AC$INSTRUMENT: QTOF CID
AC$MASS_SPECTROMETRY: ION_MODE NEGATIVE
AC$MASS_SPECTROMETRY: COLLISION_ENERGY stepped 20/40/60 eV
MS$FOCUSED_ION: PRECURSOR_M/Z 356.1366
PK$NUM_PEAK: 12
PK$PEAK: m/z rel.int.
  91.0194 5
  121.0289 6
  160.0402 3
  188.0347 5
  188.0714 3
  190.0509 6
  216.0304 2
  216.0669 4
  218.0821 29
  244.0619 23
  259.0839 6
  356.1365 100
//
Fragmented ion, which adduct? [M-H]-
Composition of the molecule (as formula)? C17H19N5O4
Which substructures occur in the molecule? amide, benzene ring, pyrrolidine
Translate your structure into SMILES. Cn1cnnc1CNC(=O)C1CCCN1C(=O)c1ccc2c(c1)OCO2
